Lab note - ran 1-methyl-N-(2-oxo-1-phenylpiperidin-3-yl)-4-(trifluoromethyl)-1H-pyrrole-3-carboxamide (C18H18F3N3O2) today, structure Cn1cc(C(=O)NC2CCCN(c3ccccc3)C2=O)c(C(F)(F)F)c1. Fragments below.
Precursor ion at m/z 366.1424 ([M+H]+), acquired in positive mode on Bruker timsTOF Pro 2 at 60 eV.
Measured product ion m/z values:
176.0326, 100% "C7H5F3NO+"; 148.0378, 8% "C6H5F3N+"; 107.0109, 7%; 146.0972, 7%; 101.0205, 7%; 156.0267, 6%; 128.0316, 6%; 121.0267, 5%.
CCS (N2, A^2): 179.7
